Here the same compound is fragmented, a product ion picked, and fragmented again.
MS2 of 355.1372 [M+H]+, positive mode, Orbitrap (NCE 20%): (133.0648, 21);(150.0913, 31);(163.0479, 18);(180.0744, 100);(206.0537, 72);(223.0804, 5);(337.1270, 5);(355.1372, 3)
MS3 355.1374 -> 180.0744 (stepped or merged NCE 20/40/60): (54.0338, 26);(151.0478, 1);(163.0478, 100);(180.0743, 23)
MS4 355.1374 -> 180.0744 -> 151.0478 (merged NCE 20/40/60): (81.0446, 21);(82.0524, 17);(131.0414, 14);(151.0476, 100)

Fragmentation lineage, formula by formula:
C16H18F3N4O2+ -(C10H9NO2)-> C6H9F3N3+ -(CH3N)-> C5H6F3N2+
1. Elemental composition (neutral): C16H17F3N4O2
2. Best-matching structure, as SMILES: n1(CC(F)(F)F)ccnc1CNC(=O)NC1c2ccccc2CC1O
